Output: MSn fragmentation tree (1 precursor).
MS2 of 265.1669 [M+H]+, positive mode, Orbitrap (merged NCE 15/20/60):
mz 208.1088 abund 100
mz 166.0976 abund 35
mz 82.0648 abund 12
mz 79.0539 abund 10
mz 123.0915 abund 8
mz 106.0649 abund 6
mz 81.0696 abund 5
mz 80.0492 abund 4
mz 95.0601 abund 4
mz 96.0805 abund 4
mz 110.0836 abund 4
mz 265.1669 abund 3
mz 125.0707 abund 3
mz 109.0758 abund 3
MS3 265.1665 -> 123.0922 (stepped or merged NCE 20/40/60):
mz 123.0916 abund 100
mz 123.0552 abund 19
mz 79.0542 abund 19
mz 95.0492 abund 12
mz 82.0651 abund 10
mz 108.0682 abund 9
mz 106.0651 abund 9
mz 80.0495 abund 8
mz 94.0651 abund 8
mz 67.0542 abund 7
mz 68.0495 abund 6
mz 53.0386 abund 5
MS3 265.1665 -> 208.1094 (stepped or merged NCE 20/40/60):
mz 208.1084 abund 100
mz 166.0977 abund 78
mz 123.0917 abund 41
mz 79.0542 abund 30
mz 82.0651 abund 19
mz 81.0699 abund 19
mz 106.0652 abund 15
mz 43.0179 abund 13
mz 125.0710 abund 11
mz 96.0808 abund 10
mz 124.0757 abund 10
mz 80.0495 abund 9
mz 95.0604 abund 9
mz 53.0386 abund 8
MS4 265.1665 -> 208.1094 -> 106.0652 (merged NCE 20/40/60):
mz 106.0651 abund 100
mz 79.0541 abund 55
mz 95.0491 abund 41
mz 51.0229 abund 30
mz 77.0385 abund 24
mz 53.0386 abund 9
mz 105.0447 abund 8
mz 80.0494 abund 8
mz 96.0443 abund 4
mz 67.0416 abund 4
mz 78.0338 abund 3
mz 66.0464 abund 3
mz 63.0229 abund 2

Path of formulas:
C13H21N4O2+ -(C6H10N2O2)-> C7H11N2+
C13H21N4O2+ -(C3H7N)-> C10H14N3O2+ -(C3H6N2O2)-> C7H8N+
FORMULA	C13H20N4O2
SMILES	Cc1nc(CC2CCN(C(=O)NC3CC3)CC2)no1
